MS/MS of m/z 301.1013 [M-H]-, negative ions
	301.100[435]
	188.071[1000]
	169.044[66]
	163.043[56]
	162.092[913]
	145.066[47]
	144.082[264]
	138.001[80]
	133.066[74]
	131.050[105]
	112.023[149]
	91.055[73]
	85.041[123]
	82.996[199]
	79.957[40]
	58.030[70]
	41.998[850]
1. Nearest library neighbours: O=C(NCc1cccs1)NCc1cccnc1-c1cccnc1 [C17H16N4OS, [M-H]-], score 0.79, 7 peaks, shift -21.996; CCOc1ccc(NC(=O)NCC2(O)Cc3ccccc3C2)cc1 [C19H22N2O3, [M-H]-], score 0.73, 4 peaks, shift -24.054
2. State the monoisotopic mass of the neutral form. 302.1089
3. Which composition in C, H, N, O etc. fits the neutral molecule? C16H18N2O2S
4. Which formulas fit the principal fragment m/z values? 188.071 C11H10NO2-; 162.092 C10H12NO-; 144.082 C10H10N-; 82.996 C4H3S-; 41.998 CNO-
5. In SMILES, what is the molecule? O=C(NCc1cccs1)NCC1(O)CCc2ccccc21
6. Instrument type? Orbitrap ID-X, MSn scans merged into one pseudo-MS2
7. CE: stepped or merged NCE 20/30/40/60
